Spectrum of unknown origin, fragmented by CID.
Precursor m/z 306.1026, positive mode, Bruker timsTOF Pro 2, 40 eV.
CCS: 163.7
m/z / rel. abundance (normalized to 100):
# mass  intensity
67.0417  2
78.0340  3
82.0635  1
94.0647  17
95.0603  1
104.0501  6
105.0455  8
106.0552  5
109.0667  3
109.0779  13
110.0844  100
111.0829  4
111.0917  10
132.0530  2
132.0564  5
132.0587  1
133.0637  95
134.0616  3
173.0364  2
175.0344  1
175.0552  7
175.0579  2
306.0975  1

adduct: [M+H]+
formula: C13H15N5O2S
smiles: Cc1nn(C)c(C)c1S(=O)(=O)Nc1cccc2[nH]ncc12
